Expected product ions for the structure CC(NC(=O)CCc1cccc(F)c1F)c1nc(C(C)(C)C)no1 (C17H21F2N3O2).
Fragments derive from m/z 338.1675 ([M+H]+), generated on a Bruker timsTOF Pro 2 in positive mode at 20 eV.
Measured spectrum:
m/z 114.0666  24, 127.0871  73, 141.0517  607, 153.1029  177, 169.0464  250, 170.1295  999, 212.0885  346, 240.0826  162, 320.1575  45, 338.1680  907.
